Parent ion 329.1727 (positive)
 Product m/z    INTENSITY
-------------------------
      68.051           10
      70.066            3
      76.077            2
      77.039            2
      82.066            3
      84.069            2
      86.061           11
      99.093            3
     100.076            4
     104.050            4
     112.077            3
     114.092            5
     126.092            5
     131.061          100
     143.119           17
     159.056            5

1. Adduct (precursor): [M+H]+
2. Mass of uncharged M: 328.1648
3. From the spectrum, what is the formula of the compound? C16H20N6O2
4. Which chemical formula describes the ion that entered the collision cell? C16H21N6O2+
5. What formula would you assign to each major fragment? 143.119 C7H15N2O+, 126.092 C7H12NO+, 114.092 C6H12NO+, 104.050 C7H6N+, 100.076 C5H10NO+, 86.061 C4H8NO+, 70.066 C4H8N+, 68.051 C4H6N+
6. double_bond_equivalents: 10
7. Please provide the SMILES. CN1CCOC2CN(C(=O)Cc3ccc(-n4cnnn4)cc3)CC21
8. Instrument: Bruker timsTOF Pro 2
9. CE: 40 eV
10. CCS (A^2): 178.8
